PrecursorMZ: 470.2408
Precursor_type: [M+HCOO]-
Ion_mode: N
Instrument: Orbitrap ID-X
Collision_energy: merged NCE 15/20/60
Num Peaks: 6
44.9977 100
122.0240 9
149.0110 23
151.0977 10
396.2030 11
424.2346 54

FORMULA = C23H31N5O3
SMILES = CCCNc1cc(N2CCC(CCC(=O)Nc3ccc4c(c3)OCCO4)CC2)ncn1
